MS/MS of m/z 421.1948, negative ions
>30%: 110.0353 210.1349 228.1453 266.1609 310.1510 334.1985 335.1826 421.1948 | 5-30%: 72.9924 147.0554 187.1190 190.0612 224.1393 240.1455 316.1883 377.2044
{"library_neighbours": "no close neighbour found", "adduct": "[M-H]-", "candidate_formulas": "C17H34N4O4S2 (-0.2 ppm), C22H34ClF3S (-0.3 ppm), C17H26N8O5 (-1.3 ppm), C16H30N4O9 (+1.9 ppm), C12H30Cl2F2N10 (+4.9 ppm); 57 CHNOPSFCl formulas within 5 ppm", "formula": "C17H26N8O5", "neutral_losses": "CO2 (carbon dioxide) to 377.2044", "np_class": "Carbohydrates / Nucleosides", "groups": "carboxylic acid, amide, primary amine, guanidine, pyrimidine", "smiles": "CN(CCC(N)CC(=O)NC1C=CC(n2ccc(N)nc2=O)OC1C(=O)O)C(=N)N", "name": "Blasticidin S", "main_family": "Streptomycetaceae", "instrument": "Orbitrap ID-X", "collision_energy": "20% (normalized)"}
